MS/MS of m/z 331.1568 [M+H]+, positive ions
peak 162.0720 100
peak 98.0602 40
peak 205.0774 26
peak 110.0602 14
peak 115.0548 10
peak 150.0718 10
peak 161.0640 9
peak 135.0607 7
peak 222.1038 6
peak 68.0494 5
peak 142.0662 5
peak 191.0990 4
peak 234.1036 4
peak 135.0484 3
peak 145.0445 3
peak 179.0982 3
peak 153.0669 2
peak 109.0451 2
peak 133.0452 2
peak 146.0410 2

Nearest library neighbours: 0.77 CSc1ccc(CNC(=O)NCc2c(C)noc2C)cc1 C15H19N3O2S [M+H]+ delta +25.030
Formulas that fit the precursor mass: C9H21ClF2N8O (+0.1 ppm), C17H19FN4O2 (+1.0 ppm), C16H24ClFN2O2 (-4.6 ppm), C13H15FN10 (+9.1 ppm); 49 CHNOPSFCl formulas within 10 ppm
Proposed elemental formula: C17H19FN4O2
Which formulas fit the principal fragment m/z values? 222.1038 C11H13FN3O+; 205.0774 C11H10FN2O+; 162.0720 C10H9FN+; 161.0640 C10H8FN+; 150.0718 C9H9FN+; 110.0602 C6H8NO+; 98.0602 C5H8NO+; 68.0494 C4H6N+
Functional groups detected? urea, benzene ring, indole, aryl fluoride
SMILES: Cc1noc(C)c1CNC(=O)NCCc1c[nH]c2cc(F)ccc12
Which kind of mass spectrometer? Bruker timsTOF Pro 2
Which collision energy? 20/40/60 eV combined
CCS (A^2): 165.9
